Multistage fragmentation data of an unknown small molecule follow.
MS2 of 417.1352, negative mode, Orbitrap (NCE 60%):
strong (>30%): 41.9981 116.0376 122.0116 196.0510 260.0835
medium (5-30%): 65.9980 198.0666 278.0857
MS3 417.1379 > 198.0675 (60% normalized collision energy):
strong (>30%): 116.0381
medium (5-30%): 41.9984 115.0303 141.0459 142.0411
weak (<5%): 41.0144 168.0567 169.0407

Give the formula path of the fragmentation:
C23H18FN4O3- -(C12H10FNO2)-> C11H8N3O-
How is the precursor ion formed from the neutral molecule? [M-H]-
Give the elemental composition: C23H19FN4O3
Can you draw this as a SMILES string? C#CCNC(=O)c1cccc(-c2noc(C3CC(=O)N(C)C3c3ccc(F)cc3)n2)c1
